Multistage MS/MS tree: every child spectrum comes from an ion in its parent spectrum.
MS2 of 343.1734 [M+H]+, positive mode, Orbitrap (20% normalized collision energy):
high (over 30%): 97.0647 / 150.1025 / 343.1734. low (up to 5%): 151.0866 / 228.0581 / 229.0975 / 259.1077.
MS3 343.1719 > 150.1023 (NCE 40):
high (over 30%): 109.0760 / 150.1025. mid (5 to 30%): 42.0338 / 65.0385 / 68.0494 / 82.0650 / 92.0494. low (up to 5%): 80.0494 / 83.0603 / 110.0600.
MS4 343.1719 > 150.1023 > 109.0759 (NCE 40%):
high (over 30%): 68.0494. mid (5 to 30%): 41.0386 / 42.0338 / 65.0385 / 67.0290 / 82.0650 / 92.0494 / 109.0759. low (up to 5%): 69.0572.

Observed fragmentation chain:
C16H22F3N4O+ -(C8H10F3NO)-> C8H12N3+ -(C2H3N)-> C6H9N2+
FORMULA	C16H21F3N4O
SMILES	Cc1nc(NC(=O)C2CCCN(CC(F)(F)F)C2)cc(C2CC2)n1
